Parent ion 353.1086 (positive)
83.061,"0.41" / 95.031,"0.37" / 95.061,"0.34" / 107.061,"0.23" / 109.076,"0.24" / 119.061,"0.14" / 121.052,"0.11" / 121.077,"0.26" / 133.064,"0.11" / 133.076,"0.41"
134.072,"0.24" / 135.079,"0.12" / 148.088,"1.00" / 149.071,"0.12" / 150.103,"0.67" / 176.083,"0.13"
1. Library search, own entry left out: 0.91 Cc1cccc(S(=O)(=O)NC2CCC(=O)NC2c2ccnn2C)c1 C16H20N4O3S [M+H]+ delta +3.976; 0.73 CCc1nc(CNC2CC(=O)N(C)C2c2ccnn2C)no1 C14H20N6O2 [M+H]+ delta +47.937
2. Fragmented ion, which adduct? [M+H]+
3. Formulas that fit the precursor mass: C16H21N2O3PS (+0.8 ppm), C15H17FN4O3S (+2.2 ppm), C16H10F2N8 (+4.8 ppm), C12H23F3O4S2 (+6.6 ppm); 109 CHNOPSFCl formulas within 10 ppm
4. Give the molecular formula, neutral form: C15H17FN4O3S
5. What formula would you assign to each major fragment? 150.103 C8H12N3+, 133.076 C8H9N2+, 119.061 C7H7N2+, 109.076 C6H9N2+, 83.061 C4H7N2+
6. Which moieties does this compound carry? lactam, sulfonamide, benzene ring, pyrazole, aryl fluoride
7. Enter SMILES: Cn1nccc1C1NC(=O)CCC1NS(=O)(=O)c1ccccc1F
8. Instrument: Bruker timsTOF Pro 2
9. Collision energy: 60 eV
10. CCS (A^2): 176.2
